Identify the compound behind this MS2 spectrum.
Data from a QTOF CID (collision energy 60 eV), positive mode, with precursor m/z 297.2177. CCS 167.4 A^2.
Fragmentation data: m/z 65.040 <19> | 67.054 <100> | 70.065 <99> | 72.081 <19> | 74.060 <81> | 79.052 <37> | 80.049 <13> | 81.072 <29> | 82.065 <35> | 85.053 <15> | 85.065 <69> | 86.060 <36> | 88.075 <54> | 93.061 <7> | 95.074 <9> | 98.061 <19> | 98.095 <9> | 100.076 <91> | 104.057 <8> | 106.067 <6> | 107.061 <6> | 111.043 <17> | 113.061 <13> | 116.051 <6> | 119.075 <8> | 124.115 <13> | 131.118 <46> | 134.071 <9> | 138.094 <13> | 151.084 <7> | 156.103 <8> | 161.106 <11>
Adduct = [M+H]+
Formula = C16H28N2O3
Smiles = CN(CC1CC1)CC1CN(C(=O)C2CCCOC2)CCO1
